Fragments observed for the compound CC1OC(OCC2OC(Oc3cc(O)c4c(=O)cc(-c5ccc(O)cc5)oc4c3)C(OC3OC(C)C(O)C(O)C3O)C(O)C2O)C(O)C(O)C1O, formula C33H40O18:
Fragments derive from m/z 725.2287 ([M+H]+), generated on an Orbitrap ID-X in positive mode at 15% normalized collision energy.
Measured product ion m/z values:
++ (5-30%):
85.0281, 579.1719
+++ (>30%):
271.0604
